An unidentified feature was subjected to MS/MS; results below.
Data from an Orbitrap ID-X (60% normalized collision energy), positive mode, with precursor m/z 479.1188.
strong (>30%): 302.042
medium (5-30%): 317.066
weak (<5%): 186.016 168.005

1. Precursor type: [M+H]+
2. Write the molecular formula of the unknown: C22H22O12
3. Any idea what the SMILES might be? COc1c(OC2OC(CO)C(O)C(O)C2O)cc2oc(-c3ccc(O)c(O)c3)cc(=O)c2c1O
4. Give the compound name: Nepitrin
5. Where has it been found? Salvia rosmarinus, Pentanema britannicum and 6 more
